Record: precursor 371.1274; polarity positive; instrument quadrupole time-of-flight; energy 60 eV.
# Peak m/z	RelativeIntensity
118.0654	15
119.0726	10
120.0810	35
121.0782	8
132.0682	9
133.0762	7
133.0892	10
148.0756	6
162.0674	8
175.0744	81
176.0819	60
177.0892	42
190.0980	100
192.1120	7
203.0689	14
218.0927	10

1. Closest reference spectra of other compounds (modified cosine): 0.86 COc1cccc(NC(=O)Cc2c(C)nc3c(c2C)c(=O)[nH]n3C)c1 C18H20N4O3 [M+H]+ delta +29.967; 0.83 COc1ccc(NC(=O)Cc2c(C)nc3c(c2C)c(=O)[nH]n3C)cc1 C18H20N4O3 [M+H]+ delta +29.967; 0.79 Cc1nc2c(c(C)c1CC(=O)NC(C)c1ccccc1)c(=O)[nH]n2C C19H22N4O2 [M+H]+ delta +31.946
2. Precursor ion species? [M+H]+
3. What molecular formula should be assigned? C19H19ClN4O2
4. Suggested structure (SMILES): Cc1nc2c(c(C)c1CC(=O)N1Cc3cccc(Cl)c3C1)c(=O)[nH]n2C
5. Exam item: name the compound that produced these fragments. 5-[2-(4-chloro-2,3-dihydro-1H-isoindol-2-yl)-2-oxoethyl]-1,4,6-trimethyl-1H,2H,3H-pyrazolo[3,4-b]pyridin-3-one
